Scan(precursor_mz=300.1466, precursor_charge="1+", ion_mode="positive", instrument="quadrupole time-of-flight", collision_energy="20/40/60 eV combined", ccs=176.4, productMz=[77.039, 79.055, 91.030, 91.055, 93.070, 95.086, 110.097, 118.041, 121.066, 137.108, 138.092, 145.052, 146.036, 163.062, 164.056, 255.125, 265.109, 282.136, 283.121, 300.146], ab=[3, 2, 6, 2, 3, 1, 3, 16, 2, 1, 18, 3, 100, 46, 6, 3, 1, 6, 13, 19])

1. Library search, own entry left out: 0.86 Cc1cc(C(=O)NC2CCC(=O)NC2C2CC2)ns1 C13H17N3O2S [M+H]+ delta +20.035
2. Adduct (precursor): [M+H]+
3. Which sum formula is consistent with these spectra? C15H17N5O2
4. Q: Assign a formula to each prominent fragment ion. 283.121 C15H15N4O2+, 282.136 C15H16N5O+, 255.125 C14H15N4O+, 163.062 C7H7N4O+, 146.036 C7H4N3O+, 138.092 C8H12NO+, 118.041 C6H4N3+, 91.030 C5H3N2+
5. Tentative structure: O=C1CCC(NC(=O)c2cn3cccnc3n2)C(C2CC2)N1
